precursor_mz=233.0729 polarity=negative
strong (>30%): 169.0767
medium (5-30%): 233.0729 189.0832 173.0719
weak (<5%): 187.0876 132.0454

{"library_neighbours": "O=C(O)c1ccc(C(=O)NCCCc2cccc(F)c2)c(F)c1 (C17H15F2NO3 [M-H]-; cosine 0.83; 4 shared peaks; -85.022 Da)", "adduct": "[M-H]-", "formula": "C12H11FN2O2", "fragments": "189.0832 C11H10FN2-; 173.0719 C10H9N2O-; 169.0767 C11H9N2-", "rdbe": "8", "groups": "carboxylic acid; benzene ring; pyrazole; aryl fluoride", "smiles": "c1cc(C(=O)O)cc(F)c1-n1nc(C)cc1C", "instrument": "Orbitrap ID-X", "collision_energy": "NCE 20"}
